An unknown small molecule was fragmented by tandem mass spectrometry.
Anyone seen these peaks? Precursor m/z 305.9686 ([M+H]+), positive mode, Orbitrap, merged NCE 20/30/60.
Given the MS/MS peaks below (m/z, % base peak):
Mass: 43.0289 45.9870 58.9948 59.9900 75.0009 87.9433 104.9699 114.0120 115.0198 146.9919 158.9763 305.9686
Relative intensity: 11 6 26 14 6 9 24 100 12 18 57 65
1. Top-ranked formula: C10H9Cl2N3S2
2. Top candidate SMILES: c1c(Cl)ccc(CSCc2nnc(N)s2)c1Cl
